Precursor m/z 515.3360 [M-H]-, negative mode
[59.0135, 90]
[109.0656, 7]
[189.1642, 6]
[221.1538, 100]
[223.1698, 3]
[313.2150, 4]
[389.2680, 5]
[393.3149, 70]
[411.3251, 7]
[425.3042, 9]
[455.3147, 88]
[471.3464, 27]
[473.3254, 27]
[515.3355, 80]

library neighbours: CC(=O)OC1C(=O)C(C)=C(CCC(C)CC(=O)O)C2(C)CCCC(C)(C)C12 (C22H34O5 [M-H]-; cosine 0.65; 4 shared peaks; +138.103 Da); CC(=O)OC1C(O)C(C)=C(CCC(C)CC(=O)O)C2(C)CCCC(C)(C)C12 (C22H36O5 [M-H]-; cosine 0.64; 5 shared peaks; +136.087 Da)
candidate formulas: C28H40N10 (-0.9 ppm), C19H49ClN10O2S (-3.2 ppm), C31H48O6 (-3.5 ppm), C22H50FN4O6P (-3.7 ppm), C22H44F4N6O3 (+4.2 ppm); 52 CHNOPSFCl formulas within 5 ppm
formula: C31H48O6
neutral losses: C2H2O (ketene) to 473.3254; C2H4O2 (acetic acid) to 455.3147
class: Steroid esters
np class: Terpenoids; Triterpenoids; Fusidane triterpenoids
smiles: CC(=O)OC1CC2(C)C(CC(O)C3C4(C)CCC(O)C(C)C4CCC32C)C1=C(CCC=C(C)C)C(=O)O
name: fusidic acid
reported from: Escherichia coli
instrument: Orbitrap ID-X
collision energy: NCE 20%
